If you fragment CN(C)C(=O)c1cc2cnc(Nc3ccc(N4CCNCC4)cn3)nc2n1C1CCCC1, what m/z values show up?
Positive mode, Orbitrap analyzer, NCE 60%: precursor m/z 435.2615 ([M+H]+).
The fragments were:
small, below 5%: m/z 83.0602 162.1027 251.1039
medium, 5-30%: m/z 180.1132 189.1134 267.0987 309.1332 322.1412
large, above 30% of base peak: m/z 252.1116 294.1462
